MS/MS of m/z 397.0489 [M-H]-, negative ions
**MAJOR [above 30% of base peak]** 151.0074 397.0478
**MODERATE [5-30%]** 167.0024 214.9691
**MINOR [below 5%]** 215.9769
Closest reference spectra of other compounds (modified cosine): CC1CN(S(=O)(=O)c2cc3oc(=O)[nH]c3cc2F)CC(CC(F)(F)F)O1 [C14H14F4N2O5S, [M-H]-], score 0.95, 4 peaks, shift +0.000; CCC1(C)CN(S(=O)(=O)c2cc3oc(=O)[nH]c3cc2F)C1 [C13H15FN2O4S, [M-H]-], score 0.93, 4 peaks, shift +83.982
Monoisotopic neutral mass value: 398.0560
Composition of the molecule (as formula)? C14H14F4N2O5S
Which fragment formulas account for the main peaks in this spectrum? 214.9691 C7H2FNO4S-
Identify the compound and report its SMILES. COC1(C(F)(F)F)CCN(S(=O)(=O)c2cc3oc(=O)[nH]c3cc2F)CC1
MS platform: Bruker timsTOF Pro 2
Collision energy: 40 eV
CCS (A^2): 179.0
